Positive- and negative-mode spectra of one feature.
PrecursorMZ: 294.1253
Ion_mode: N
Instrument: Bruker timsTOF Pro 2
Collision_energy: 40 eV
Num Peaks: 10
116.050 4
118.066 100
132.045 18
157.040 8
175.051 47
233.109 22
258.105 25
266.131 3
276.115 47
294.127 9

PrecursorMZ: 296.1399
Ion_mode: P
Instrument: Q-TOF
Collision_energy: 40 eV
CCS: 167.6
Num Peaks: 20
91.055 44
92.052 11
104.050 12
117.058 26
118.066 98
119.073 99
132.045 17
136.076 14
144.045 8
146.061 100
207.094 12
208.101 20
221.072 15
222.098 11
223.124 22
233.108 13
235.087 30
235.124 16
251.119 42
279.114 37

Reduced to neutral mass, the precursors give 295.1326 from 294.1253 as [M-H]-, 295.1326 from 296.1399 as [M+H]+.
Formula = C17H17N3O2
Fragments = from the [M+H]+ precursor, 251.119 C16H15N2O+, 146.061 C9H8NO+, 119.073 C8H9N+, 118.066 C8H8N+, 91.055 C7H7+
Smiles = Cc1ccc(C(N)=O)cc1NC(=O)c1ccnc(C2CC2)c1
